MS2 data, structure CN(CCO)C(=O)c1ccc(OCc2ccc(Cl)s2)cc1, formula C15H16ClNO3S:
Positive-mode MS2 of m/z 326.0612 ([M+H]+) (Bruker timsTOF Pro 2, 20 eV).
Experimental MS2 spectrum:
high (over 30%): 130.973 [C5H4ClS+], 250.993 [C12H8ClO2S+], 326.062 [C15H17ClNO3S+]
mid (5 to 30%): 290.085 [C15H16NO3S+]
low (up to 5%): 295.019 [C14H12ClO3S+]
Collision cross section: 179.8
